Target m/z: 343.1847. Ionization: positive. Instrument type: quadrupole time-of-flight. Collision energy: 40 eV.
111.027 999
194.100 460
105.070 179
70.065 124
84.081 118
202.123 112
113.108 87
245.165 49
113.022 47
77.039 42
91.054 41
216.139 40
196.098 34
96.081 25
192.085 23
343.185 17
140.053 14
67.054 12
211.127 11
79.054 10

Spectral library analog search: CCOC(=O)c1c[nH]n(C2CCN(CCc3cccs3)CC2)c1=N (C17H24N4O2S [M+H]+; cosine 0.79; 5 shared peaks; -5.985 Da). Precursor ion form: [M+H]+. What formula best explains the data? C20H26N2OS. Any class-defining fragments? 91.054 = benzyl/tropylium; 84.081 = tetrahydropyridinium (piperidine type); 77.039 = phenyl. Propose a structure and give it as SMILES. O=C(CCc1ccccc1)NC1CCN(CCc2cccs2)CC1.
